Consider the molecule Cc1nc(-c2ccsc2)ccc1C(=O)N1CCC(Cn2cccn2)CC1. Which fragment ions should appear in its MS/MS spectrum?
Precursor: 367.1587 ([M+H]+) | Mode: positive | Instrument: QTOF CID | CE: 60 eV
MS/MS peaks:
major, >30%: m/z 140.050,147.027,173.030,174.038
moderate, 5-30%: m/z 130.066,134.019,159.015,202.033
minor, <5%: m/z 103.055,121.011,176.053,204.049
Ion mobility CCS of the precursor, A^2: 194.6
